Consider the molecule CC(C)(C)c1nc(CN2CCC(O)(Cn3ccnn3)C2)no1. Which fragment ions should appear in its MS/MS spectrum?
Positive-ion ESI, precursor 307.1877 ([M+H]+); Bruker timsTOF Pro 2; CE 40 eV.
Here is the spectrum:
96.0814|100 (C6H10N+) / 181.1087|66 (C8H13N4O+) / 112.0763|60 (C6H10NO+) / 82.0659|24 (C5H8N+) / 98.0605|19 (C5H8NO+) / 163.0982|16 (C8H11N4+) / 84.0450|12 (C4H6NO+) / 95.0732|9 (C6H9N+)
Ion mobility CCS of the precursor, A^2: 173.6
